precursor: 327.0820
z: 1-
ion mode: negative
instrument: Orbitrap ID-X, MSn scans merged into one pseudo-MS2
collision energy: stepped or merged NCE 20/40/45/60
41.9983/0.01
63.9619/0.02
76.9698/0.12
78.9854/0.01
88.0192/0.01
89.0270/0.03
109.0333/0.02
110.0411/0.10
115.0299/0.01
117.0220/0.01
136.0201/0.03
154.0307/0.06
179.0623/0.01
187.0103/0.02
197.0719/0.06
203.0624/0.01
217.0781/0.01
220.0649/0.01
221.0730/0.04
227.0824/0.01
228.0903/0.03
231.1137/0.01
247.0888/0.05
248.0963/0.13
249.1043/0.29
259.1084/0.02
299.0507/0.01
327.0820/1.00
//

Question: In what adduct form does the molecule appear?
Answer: [M-H]-
Question: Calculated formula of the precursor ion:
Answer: C14H16FN2O4S-
Question: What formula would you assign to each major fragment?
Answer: 249.1043 C13H14FN2O2-, 248.0963 C13H13FN2O2-, 197.0719 C12H9N2O-, 110.0411 C6H5FN-, 76.9698 CHO2S-
Question: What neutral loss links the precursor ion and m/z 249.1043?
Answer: CH2O2S
Question: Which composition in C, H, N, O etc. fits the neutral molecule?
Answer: C14H17FN2O4S
Question: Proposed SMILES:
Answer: N1(C(=O)c2ccc(F)c(NS(C)(=O)=O)c2)CCOCC12CC2
Question: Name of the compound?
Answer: N-(2-fluoro-5-{7-oxa-4-azaspiro[2.5]octane-4-carbonyl}phenyl)methanesulfonamide
